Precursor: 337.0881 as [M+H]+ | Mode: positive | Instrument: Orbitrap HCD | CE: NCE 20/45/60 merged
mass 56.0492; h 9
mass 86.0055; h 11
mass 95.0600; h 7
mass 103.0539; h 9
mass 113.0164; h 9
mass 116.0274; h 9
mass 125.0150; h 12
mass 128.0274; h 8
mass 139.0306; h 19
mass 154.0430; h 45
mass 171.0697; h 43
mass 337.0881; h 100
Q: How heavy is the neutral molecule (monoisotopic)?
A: 336.0812
Q: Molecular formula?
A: C15H17ClN4OS
Q: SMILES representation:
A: Cc1nnc(N2CC(NC(=O)CCc3cccc(Cl)c3)C2)s1
